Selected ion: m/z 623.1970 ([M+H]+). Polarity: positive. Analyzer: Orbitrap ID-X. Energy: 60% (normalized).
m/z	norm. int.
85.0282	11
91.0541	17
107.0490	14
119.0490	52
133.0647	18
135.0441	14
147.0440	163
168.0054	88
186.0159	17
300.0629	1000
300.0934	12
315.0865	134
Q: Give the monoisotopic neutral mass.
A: 622.1898
Q: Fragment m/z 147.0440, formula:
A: C9H7O2+
Q: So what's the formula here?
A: C29H34O15
Q: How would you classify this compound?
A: Flavonoid glycosides
Q: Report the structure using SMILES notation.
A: COc1ccc(-c2cc(=O)c3c(O)c(OC)c(OC4OC(CO)C(O)C(O)C4OC4OC(C)C(O)C(O)C4O)cc3o2)cc1
